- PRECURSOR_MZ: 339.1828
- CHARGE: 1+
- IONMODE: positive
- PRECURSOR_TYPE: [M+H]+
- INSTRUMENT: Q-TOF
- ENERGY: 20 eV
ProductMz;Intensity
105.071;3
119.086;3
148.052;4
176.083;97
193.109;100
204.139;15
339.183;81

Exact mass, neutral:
338.1743
Candidate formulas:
C16H23FN4O3 (+0.3 ppm), C19H22N4O2 (+3.7 ppm), C11H23F5N4O2 (+4.2 ppm), C15H28ClFN2O3 (-5.1 ppm); 36 CHNOPSFCl formulas within 10 ppm
Which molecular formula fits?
C19H22N4O2
Assigned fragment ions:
204.139 C13H18NO+; 193.109 C9H13N4O+; 176.083 C9H10N3O+; 148.052 C7H6N3O+; 119.086 C9H11+; 105.071 C8H9+
Structure, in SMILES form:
Cc1ccc(CCC(=O)NCCCn2nc3ccccn3c2=O)cc1
